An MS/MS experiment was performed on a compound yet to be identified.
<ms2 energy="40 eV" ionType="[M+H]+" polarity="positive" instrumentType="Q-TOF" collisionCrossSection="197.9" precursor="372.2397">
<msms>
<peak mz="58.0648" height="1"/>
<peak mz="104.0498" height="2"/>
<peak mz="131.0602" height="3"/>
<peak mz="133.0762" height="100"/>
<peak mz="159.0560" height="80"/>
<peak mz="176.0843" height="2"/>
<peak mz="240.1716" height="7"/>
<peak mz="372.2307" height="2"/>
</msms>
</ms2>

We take [M+H]+, so the intact neutral weighs 372.2397 - 1.0073 = 371.2324 Da.
29 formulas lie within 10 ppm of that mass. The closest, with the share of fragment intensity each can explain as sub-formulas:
C20H29N5O2 +0.8 ppm, 100%
C17H30FN5O3 -2.3 ppm, 58%
C15H30ClN9 +3.1 ppm, 99%
C18H34N3O3P -3.7 ppm, 58%
C17H33N5O2S -8.3 ppm, 58%
Consensus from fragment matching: C20H29N5O2 (+0.8 ppm error, RDBE 9).
Proposed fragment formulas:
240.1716 C12H22N3O2+, loss of C8H8N2
159.0560 C9H7N2O+, loss of C11H23N3O
133.0762 C8H9N2+, loss of C12H21N3O2
Cleavage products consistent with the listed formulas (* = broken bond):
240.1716 *C(=O)NC1CCC(CNC(=O)CCN(C)C)C1
159.0560 *C(=O)c1cnc2cc(C)ccn12
133.0762 *c1cnc2cc(C)ccn12
Result: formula C20H29N5O2, SMILES N(C(=O)c1cnc2cc(C)ccn12)C1CCC(CNC(=O)CCN(C)C)C1
Stereochemistry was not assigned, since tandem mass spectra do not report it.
